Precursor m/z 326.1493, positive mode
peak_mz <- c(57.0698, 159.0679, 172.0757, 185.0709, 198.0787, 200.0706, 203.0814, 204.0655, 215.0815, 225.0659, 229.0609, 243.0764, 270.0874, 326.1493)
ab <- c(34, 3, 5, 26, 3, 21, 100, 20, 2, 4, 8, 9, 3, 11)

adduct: [M+H]+
formula: C18H19N3O3
fragments: 203.0814 C11H11N2O2+, 185.0709 C11H9N2O+, 159.0679 C10H9NO+, 57.0698 C4H9+
smiles: COc1ccc2nccc(C(=O)Nc3cc(C(C)(C)C)no3)c2c1
instrument: Orbitrap ID-X
collision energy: NCE 30%
